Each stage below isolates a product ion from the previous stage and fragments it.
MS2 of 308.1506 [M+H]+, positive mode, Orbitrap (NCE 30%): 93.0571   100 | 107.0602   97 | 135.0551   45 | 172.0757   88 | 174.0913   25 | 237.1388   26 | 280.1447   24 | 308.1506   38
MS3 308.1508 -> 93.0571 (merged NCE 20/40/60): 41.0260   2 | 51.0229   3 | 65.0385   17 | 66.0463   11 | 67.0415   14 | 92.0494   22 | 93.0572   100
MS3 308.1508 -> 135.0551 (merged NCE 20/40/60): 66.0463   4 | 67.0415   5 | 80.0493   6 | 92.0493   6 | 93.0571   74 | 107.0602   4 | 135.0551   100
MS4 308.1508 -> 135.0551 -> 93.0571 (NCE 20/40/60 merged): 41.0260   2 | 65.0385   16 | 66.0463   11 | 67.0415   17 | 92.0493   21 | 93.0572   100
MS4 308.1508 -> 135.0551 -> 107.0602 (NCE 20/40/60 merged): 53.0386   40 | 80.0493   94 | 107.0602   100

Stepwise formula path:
C17H18N5O+ -(C11H11N4O)-> C6H7N+
C17H18N5O+ -(C10H11N3)-> C7H7N2O+ -(CNO)-> C6H7N+
C17H18N5O+ -(C10H11N3)-> C7H7N2O+ -(CO)-> C6H7N2+
1. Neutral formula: C17H17N5O
2. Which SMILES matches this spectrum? c1c(C(=O)NCc2ccncc2)nnn1-c1ccc(CC)cc1
